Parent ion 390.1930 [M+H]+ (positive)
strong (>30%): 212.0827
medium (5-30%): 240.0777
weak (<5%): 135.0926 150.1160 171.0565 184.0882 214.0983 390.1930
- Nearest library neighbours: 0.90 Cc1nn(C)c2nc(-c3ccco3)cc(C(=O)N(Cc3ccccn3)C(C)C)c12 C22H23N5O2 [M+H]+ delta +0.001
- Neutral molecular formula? C22H23N5O2
- Which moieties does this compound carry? amide, aniline nitrogen, benzene ring, pyridine, furan, pyrazole
- Resolved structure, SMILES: N(C)(C(=O)c1cc(-c2ccco2)nc2c1c(C)nn2C)c1ccccc1N(C)C
- Which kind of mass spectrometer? Bruker timsTOF Pro 2
- Collision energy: 40 eV
- Collision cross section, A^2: 197.6
